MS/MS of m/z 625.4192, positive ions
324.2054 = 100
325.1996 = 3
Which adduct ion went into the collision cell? [2M+Na]+
exact_mass_neutral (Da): 301.2154
Empirical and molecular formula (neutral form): C18H27N3O
Annotate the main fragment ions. 324.2054 C18H27N3NaO+
Instrument: Bruker timsTOF Pro 2
Energy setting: 20 eV
CCS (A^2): 261.6
